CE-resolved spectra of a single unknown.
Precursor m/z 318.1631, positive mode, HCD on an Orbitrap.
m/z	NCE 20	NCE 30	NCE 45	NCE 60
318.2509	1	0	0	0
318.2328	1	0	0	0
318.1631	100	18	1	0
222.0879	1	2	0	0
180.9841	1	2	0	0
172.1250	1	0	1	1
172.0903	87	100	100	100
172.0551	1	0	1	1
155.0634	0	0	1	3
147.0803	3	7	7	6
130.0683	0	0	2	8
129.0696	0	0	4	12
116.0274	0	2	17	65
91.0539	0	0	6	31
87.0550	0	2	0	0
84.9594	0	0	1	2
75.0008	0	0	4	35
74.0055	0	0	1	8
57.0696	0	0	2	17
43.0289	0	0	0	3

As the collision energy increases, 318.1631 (C17H24N3OS+) gives way to 172.0903 (C7H14N3S+) as the dominant ion.
{"adduct": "[M+H]+", "fragments": "172.0903 C7H14N3S+, 129.0696 C10H9+, 116.0274 C3H6N3S+, 91.0539 C7H7+, 57.0696 C4H9+", "formula": "C17H23N3OS", "smiles": "c1cccc(CCCC(=O)Nc2nnc(CC(C)(C)C)s2)c1"}
